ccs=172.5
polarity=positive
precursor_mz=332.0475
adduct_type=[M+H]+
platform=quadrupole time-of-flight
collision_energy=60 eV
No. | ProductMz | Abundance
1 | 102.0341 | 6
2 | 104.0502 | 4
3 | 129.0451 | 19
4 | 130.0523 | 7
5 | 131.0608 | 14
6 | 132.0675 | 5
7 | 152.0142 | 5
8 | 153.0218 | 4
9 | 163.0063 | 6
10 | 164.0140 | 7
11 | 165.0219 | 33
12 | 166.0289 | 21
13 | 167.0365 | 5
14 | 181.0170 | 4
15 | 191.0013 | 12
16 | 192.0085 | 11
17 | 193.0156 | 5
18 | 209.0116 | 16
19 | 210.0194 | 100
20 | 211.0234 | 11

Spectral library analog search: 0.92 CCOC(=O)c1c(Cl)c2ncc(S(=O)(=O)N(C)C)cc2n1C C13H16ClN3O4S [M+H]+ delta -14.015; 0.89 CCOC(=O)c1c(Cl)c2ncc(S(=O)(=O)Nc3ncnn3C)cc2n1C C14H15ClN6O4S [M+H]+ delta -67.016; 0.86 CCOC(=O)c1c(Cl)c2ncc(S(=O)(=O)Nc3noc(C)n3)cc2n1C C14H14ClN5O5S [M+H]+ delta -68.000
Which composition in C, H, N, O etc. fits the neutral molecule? C12H14ClN3O4S
Elucidated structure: CCOC(=O)c1c(Cl)c2ncc(S(=O)(=O)NC)cc2n1C
